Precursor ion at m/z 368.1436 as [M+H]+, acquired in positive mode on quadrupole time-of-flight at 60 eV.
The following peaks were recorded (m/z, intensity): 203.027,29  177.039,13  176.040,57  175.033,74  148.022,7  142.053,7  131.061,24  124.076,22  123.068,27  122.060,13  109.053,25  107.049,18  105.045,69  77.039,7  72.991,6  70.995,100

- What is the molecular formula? C20H21N3O2S
- Proposed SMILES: CCCOc1ccc(NC(=O)Cc2csc(-c3cccnc3)n2)c(C)c1
